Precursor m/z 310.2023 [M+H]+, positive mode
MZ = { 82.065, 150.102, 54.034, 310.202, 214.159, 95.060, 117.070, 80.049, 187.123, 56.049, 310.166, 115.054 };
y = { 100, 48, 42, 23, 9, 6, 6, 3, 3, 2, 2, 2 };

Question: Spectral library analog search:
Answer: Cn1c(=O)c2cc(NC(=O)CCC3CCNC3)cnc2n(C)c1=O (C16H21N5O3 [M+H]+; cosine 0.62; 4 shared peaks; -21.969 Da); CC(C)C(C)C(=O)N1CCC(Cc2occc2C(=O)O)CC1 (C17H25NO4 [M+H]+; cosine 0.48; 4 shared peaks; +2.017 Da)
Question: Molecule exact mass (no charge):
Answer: 309.1953
Question: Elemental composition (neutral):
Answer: C18H23N5
Question: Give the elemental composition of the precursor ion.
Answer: C18H24N5+
Question: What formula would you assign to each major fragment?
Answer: 150.102 C8H12N3+; 95.060 C5H7N2+; 82.065 C5H8N+; 80.049 C5H6N+; 54.034 C3H4N+
Question: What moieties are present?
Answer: tertiary amine; benzene ring; imidazole; pyrazole
Question: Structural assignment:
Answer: CC(C)c1nc2ccccc2n1C1CN(CCn2cccn2)C1
Question: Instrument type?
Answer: Orbitrap ID-X, MSn scans merged into one pseudo-MS2
Question: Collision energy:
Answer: stepped or merged NCE 20/30/40/60
